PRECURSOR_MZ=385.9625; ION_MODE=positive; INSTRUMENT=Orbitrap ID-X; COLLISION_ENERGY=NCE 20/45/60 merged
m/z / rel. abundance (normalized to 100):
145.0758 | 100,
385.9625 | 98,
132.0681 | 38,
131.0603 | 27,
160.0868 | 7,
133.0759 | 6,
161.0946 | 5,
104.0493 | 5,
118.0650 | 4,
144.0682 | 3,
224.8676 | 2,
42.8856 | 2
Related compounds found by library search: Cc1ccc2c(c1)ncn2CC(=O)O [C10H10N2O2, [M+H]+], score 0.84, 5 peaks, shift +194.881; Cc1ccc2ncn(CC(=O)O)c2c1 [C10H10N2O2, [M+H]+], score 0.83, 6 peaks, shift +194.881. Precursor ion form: [M+H]+. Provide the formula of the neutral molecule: C13H12BrN3O2S2. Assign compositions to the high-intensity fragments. 160.0868 C9H10N3+; 145.0758 C9H9N2+; 133.0759 C8H9N2+; 132.0681 C8H8N2+; 131.0603 C8H7N2+. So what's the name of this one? 5-BROMO-N-(2-{1H-PYRROLO[2,3-B]PYRIDIN-3-YL}ETHYL)THIOPHENE-2-SULFONAMIDE. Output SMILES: O=S(=O)(NCCc1c[nH]c2ncccc12)c1ccc(Br)s1.
